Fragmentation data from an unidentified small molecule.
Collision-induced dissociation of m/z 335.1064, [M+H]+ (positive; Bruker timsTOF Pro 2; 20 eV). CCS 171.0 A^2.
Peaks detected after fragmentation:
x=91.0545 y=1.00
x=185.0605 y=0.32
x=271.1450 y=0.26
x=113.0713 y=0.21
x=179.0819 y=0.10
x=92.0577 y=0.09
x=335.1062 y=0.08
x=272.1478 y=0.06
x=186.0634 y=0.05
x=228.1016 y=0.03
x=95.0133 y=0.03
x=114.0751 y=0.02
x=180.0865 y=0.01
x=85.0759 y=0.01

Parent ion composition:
C16H19N2O4S+
Major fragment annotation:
179.0819 C9H11N2O2+, 113.0713 C5H9N2O+, 91.0545 C7H7+
Anyone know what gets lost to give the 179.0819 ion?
C7H8O2S
Molecular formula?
C16H18N2O4S
rdbe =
9
What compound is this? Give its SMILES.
O=C(c1ccoc1)N1CCN(S(=O)(=O)Cc2ccccc2)CC1
